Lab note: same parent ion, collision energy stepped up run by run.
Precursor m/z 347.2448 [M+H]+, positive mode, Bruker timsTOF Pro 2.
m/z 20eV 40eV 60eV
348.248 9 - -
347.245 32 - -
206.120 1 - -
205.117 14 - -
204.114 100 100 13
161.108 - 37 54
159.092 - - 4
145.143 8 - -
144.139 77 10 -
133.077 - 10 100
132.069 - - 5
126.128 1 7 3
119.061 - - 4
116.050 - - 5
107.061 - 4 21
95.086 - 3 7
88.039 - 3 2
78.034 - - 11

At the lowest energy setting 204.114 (C11H14N3O+) is the base peak; at the highest, 133.077 (C8H9N2+) is.
Question: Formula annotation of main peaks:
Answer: 204.114 C11H14N3O+, 161.108 C10H13N2+, 144.139 C8H18NO+, 133.077 C8H9N2+, 107.061 C6H7N2+, 78.034 C5H4N+
Question: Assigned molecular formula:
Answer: C19H30N4O2
Question: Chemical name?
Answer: 3-[(2-hydroxycyclohexyl)methyl]-3-methyl-1-[1-(pyridin-2-yl)piperidin-3-yl]urea
Question: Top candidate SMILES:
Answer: C1(CN(C)C(=O)NC2CCCN(c3ccccn3)C2)CCCCC1O
